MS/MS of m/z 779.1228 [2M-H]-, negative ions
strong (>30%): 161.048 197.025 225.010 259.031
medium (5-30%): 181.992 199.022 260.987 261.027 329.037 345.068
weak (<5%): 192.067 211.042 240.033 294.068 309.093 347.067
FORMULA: C15H19ClN2O6S
FRAGMENTS: 329.037 C13H14ClN2O4S-, 259.031 C10H12ClN2O2S-, 181.992 C7H4NO3S-
SMILES: COC(C)(C(=O)O)C(=O)Nc1ccc(Cl)c(S(=O)(=O)N2CCCC2)c1
INSTRUMENT: Bruker timsTOF Pro 2
COLLISION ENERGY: 60 eV
CCS: 256.5
